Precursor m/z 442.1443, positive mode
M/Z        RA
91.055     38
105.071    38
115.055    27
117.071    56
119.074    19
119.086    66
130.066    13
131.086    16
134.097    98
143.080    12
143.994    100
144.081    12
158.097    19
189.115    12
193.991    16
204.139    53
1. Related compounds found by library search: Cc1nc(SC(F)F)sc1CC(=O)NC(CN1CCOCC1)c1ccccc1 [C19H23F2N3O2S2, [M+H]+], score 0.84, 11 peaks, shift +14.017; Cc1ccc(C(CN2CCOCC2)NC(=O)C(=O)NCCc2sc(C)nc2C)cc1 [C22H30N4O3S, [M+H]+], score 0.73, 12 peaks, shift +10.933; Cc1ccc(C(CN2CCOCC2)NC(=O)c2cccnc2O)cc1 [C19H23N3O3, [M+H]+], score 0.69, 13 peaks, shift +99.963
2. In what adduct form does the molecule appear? [M+H]+
3. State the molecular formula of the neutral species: C20H25F2N3O2S2
4. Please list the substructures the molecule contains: amide; tertiary amine; thioether; benzene ring; morpholine; thiazole
5. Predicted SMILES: Cc1ccc(C(CN2CCOCC2)NC(=O)Cc2sc(SC(F)F)nc2C)cc1
6. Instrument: Bruker timsTOF Pro 2
7. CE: 60 eV
8. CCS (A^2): 202.2
